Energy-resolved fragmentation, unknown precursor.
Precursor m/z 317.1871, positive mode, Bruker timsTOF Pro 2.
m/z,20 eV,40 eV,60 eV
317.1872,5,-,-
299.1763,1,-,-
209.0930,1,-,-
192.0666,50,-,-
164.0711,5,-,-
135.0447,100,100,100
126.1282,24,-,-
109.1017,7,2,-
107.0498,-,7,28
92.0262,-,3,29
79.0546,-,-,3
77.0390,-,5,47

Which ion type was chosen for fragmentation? [M+H]+. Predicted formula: C18H24N2O3. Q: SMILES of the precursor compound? O=C(NCC(=O)NCCC1=CCCCC1)c1ccc(OC)cc1.
